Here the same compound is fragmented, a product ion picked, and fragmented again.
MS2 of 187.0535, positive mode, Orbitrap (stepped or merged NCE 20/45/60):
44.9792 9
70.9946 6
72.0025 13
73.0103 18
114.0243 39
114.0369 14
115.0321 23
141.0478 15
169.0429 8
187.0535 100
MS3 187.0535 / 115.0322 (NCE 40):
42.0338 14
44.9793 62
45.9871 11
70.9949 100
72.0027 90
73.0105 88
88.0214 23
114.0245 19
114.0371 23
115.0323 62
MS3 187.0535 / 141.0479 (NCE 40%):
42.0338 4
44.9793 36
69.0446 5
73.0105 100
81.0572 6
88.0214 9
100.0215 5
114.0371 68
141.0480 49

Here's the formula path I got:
C7H11N2O2S+, minus C3H4O2 gives C4H7N2S+
C7H11N2O2S+, minus CH2O2 gives C6H9N2S+
adduct: [M+H]+
formula: C7H10N2O2S
smiles: Cc1csc(NC(C)C(=O)O)n1
name: 2-[(4-methyl-1,3-thiazol-2-yl)amino]propanoic acid
